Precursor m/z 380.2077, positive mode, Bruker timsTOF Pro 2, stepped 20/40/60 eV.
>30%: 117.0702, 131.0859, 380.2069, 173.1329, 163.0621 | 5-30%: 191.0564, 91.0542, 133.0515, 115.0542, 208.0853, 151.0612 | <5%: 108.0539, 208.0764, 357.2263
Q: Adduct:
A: [M+H]+
Q: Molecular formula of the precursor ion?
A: C21H26N5O2+
Q: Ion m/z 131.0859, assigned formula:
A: C10H11+
Q: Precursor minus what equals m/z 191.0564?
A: C13H19N
Q: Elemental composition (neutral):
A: C21H25N5O2
Q: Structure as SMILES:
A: Cn1ncc2c(=O)n(CC(=O)NC3CC(C)(C)CCc4ccccc43)cnc21
